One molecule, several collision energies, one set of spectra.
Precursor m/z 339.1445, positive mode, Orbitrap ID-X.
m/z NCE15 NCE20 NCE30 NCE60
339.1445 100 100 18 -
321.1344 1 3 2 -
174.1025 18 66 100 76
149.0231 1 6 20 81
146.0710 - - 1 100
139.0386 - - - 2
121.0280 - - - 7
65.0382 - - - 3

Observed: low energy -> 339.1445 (C18H19N4O3+) base peak; high energy -> 146.0710 (C8H8N3+) base peak.
- What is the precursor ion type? [M+H]+
- Major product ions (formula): 174.1025 C10H12N3+, 149.0231 C8H5O3+, 146.0710 C8H8N3+
- Write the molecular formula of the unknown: C18H18N4O3
- Compound: N-(2-{3-ETHYL-3H-IMIDAZO[4,5-B]PYRIDIN-2-YL}ETHYL)-2H-1,3-BENZODIOXOLE-5-CARBOXAMIDE
- Annotated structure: CCn1c(CCNC(=O)c2ccc3c(c2)OCO3)nc2cccnc21
